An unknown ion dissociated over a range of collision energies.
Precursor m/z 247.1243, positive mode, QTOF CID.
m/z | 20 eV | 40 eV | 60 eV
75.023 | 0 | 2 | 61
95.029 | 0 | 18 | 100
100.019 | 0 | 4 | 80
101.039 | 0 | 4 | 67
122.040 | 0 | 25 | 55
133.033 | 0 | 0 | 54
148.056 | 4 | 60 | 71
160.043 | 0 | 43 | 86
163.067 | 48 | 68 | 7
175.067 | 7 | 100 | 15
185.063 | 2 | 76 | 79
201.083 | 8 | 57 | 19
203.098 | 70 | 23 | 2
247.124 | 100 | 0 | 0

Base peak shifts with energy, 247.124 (C14H16FN2O+) first, then 95.029 (C6H4F+) at the top of the ramp.
Question: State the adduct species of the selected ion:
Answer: [M+H]+
Question: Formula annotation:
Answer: C14H15FN2O
Question: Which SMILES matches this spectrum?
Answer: N#Cc1c(F)cccc1N1CCOC2(CCC2)C1
